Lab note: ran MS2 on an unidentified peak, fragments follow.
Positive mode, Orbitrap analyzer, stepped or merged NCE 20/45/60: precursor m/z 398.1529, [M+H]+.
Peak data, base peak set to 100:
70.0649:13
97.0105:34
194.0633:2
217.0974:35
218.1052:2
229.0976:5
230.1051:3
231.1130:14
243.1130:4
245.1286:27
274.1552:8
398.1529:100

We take [M+H]+, so the intact neutral weighs 398.1529 - 1.0073 = 397.1456 Da.
Tolerance 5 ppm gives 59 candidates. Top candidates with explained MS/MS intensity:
C11H21F2N9O3S 0.0 ppm, 100%
C21H23N3O3S -1.0 ppm, 100%
C16H24ClN7OS +1.2 ppm, 100%
Candidate C21H23N3O3S preferred (-1.0 ppm, RDBE 12); candidates such as C11H21F2N9O3S achieve the same coverage only with more heteroatom kinds.
Identify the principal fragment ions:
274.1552 C15H20N3O2+, loss of C6H4OS
245.1286 C14H17N2O2+, loss of C7H7NOS
231.1130 C13H15N2O2+, loss of C8H9NOS
229.0976 C13H13N2O2+, loss of C8H11NOS
217.0974 C12H13N2O2+, loss of C9H11NOS
97.0105 C5H5S+, loss of C16H19N3O3
70.0649 C4H8N+, loss of C17H16N2O3S
Fragment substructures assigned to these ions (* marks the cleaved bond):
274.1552 *N1CCCn2nc(-c3ccc(OC)c(OC)c3)cc2C1
97.0105 *Cc1cccs1
The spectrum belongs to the C21H23N3O3S compound COc1ccc(-c2cc3n(n2)CCCN(C(=O)Cc2cccs2)C3)cc1OC.
